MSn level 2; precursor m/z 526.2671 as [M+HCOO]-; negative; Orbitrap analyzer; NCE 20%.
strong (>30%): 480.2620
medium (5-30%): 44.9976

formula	C26H35N5O4
neutral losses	CH2O2 (formic acid from the adduct) to 480.2620
smiles	C1(CC(=O)N2CCN(c3ccccn3)CC2)CCN(C(=O)c2c(C)[nH]c(C(=O)OCC)c2C)CC1
